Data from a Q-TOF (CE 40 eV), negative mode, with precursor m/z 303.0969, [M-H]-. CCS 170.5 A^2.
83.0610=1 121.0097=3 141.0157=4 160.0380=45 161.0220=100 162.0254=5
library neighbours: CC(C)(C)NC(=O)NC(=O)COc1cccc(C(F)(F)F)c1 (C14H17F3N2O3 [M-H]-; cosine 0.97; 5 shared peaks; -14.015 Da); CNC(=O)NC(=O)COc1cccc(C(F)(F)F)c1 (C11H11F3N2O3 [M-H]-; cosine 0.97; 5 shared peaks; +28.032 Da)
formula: C13H15F3N2O3
fragments: 161.0220 C7H4F3O-; 141.0157 C7H3F2O-; 121.0097 C7H2FO-
groups: amide, imide, urea, benzene ring, trifluoromethyl
smiles: CCCNC(=O)NC(=O)COc1cccc(C(F)(F)F)c1
